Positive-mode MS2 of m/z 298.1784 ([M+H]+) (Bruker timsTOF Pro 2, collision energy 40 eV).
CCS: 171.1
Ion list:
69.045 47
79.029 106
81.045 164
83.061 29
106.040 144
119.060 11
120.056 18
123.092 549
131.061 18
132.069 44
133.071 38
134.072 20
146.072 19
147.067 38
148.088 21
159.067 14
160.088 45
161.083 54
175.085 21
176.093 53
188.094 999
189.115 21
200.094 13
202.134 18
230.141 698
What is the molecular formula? C15H19N7. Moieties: pyrazole. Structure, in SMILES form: Cc1ccn(-c2ccc(NCC(C)Cn3cccn3)nn2)n1.
